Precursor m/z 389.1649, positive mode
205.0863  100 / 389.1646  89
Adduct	[M+H]+
Candidate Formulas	C20H30Cl2O3 (+1.1 ppm), C19H24N4O3S (+1.8 ppm), C15H26F2O9 (+8.1 ppm), C16H25ClF4N2O2 (+9.2 ppm); 112 CHNOPSFCl formulas within 10 ppm
Formula	C19H24N4O3S
Smiles	Cc1nsc(N2CCN(C(=O)c3cccc(OCC4CCCO4)c3)CC2)n1
Instrument	Bruker timsTOF Pro 2
Collision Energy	20 eV
Ccs	181.0
